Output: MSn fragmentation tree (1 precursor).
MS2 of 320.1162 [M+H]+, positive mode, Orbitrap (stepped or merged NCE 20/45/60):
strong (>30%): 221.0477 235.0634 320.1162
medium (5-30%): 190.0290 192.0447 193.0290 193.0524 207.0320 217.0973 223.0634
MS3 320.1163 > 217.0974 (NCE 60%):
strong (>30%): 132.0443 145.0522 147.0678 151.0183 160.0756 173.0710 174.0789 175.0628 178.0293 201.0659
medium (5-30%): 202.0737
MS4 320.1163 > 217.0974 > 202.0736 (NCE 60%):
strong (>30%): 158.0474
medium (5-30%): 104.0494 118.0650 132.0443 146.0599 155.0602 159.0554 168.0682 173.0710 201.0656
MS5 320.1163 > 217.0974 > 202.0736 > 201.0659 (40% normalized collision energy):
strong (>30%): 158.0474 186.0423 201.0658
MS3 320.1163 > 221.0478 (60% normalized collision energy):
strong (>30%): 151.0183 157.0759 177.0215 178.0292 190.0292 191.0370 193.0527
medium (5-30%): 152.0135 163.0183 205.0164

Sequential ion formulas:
C16H19ClN3O2+ -(C5H9NO)-> C11H10ClN2O+
What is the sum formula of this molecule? C16H18ClN3O2. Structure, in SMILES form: COc1ccc2ncc(Cl)c(N(C)CC(=O)NC3CC3)c2c1.
